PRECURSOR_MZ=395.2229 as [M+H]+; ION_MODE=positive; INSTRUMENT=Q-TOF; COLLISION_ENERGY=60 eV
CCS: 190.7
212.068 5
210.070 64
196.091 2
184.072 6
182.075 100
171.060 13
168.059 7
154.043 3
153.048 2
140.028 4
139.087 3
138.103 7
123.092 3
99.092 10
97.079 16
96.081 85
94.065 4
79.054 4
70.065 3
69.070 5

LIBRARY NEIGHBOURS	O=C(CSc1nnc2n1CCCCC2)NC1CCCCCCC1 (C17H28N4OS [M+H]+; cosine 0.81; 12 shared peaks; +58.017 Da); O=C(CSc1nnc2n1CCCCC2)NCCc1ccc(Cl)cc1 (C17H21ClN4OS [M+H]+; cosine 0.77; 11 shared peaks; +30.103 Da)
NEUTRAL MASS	394.2151
FORMULA	C18H30N6O2S
GROUPS	amide, tertiary amine, thioether, piperazine
SMILES	c1(SCC(=O)N2CCN(CC(=O)NC(C)C)CC2)nnc2n1CCCCC2
